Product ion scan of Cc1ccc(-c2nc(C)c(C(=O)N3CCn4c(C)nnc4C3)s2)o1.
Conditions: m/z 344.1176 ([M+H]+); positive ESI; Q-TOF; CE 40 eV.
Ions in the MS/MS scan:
206.0278 (I=100)
109.0400 (I=71)
178.0328 (I=36)
177.1029 (I=26)
137.0059 (I=21)
137.0825 (I=15)
204.1010 (I=11)
165.0780 (I=9)
208.0253 (I=7)
203.0933 (I=7)
96.0558 (I=6)
344.1182 (I=6)
237.0800 (I=4)
Collision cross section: 186.8
